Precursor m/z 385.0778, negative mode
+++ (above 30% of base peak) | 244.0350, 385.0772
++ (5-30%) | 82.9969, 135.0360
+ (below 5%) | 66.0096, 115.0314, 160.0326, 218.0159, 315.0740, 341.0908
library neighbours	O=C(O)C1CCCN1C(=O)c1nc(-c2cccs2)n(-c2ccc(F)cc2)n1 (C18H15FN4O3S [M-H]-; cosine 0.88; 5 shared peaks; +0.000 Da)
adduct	[M-H]-
neutral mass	386.0849
formula	C18H15FN4O3S
groups	carboxylic acid, amide, benzene ring, pyrrolidine, thiophene, aryl fluoride
smiles	O=C(O)C1CCCN1C(=O)c1nc(-c2cccs2)n(-c2cccc(F)c2)n1
instrument	Bruker timsTOF Pro 2
collision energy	20/40/60 eV combined
ccs	190.8
